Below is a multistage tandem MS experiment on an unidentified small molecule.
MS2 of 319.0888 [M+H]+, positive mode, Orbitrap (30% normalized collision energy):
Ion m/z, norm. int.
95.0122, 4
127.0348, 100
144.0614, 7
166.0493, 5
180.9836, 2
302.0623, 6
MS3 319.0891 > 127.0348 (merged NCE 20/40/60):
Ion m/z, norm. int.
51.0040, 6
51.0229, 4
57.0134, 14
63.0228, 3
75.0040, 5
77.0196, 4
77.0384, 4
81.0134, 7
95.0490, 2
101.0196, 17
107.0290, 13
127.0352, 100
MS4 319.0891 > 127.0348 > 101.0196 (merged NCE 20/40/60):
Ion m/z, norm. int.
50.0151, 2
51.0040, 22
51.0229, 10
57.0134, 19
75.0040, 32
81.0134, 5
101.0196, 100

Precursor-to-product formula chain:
C16H13F2N2O3+ -(C9H8N2O3)-> C7H5F2+ -(C2H2)-> C5H3F2+
- From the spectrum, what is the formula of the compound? C16H12F2N2O3
- Structure, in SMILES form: O=C(Cc1cc(-c2ccco2)on1)NCc1c(F)cccc1F
